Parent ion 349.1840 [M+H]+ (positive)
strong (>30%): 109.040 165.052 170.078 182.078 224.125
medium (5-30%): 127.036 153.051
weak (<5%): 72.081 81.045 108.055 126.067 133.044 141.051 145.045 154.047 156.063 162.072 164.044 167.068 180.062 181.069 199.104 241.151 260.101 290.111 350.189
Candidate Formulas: C20H26ClFN2 (-0.4 ppm), C18H22F2N4O (+1.6 ppm), C17H30Cl2N2O (+9.2 ppm); 45 CHNOPSFCl formulas within 10 ppm
Formula: C18H22F2N4O
Precursor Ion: C18H23F2N4O+
Smiles: Cc1nc(C(=O)NC2CCN(C(C)C)C2c2ccc(F)c(F)c2)c[nH]1
Name: N-[2-(3,4-difluorophenyl)-1-(propan-2-yl)pyrrolidin-3-yl]-2-methyl-1H-imidazole-4-carboxamide
Instrument: Bruker timsTOF Pro 2
Collision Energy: 40 eV
Ccs: 186.9
